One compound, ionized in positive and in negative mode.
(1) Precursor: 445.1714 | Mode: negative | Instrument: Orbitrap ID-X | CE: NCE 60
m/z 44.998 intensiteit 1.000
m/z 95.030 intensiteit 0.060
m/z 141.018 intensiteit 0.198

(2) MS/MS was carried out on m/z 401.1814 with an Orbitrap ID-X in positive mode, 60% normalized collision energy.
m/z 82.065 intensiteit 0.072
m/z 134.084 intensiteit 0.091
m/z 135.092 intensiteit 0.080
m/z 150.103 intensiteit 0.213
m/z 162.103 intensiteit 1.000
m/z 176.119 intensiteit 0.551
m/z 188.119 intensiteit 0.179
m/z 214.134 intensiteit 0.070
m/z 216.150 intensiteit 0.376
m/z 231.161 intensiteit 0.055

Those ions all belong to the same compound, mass 400.1732 from 445.1714 as [M+HCOO]-, 400.1741 from 401.1814 as [M+H]+.
Formula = C21H25FN4OS
Fragments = from the [M+HCOO]- precursor, 141.018 C7H6FS-; 95.030 C6H4F-
Smiles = C(Sc1ccc(F)cc1)C(=O)NC1CCN(c2cc3c(nn2)CCCC3)CC1
